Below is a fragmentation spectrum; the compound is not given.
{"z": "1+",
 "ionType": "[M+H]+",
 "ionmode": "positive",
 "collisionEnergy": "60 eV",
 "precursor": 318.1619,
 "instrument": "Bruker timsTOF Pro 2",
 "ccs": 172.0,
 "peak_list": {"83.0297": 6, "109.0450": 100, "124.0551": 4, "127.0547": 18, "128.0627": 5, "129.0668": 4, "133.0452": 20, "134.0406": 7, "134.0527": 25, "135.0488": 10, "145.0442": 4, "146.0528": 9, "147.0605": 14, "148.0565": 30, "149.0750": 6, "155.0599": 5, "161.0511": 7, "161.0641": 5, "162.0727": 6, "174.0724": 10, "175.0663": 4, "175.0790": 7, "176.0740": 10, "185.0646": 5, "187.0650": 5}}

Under [M+H]+, neutral M equals 318.1619 - 1.0073 = 317.1546 Da.
29 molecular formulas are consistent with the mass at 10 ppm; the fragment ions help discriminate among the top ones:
C10H20FN9S -0.1 ppm, 80%
C17H20FN3O2 +2.1 ppm, 100%
C10H17F2N9O +7.0 ppm, 89%
C12H18F3N7 -9.3 ppm, 84%
C15H19F4N3 +9.8 ppm, 81%
Assigned: C17H20FN3O2; ppm error +2.1; rings + double bonds 9.
Identify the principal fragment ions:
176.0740 C10H9FN2+, loss of C7H12NO2
161.0511 C9H6FN2+, loss of C8H15NO2
155.0599 C10H7N2+, loss of C7H14FNO2
149.0750 C10H10F+, loss of C7H11N3O2
147.0605 C10H8F+, loss of C7H13N3O2
134.0527 C9H7F+, loss of C8H14N3O2
133.0452 C9H6F+, loss of C8H15N3O2
127.0547 C10H7+, loss of C7H14FN3O2
109.0450 C7H6F+, loss of C10H15N3O2; fluorobenzyl
Portions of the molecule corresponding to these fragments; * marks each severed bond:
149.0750 *C1(c2cc(F)ccc2C)CC1
147.0605 *C1(c2cc(F)ccc2C)CC1
134.0527 *c1ccc(F)cc1C1(*)CC1
133.0452 *c1ccc(F)cc1C1(*)CC1
Identified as Cc1ccc(F)cc1C1(c2noc(C3OCCC3CN)n2)CC1 (molecular formula C17H20FN3O2).
